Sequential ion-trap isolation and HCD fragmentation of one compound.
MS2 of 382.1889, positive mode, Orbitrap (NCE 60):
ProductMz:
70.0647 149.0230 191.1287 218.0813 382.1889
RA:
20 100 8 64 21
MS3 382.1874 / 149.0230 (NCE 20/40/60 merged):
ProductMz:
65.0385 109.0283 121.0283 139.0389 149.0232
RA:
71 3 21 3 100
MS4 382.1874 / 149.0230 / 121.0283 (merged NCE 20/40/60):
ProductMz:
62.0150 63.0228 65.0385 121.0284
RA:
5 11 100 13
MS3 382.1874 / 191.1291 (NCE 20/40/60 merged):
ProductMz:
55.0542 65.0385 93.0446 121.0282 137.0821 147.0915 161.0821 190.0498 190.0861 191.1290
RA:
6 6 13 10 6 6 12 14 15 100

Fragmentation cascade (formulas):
C20H24N5O3+, minus C12H19N5 gives C8H5O3+, minus CO gives C7H5O2+
C20H24N5O3+, minus C10H9NO3 gives C10H15N4+
1. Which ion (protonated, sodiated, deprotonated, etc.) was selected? [M+H]+
2. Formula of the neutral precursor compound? C20H23N5O3
3. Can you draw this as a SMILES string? CCC1CN2C=NC(N3CCN(C(=O)c4ccc5c(c4)OCO5)CC3)=CC2=N1
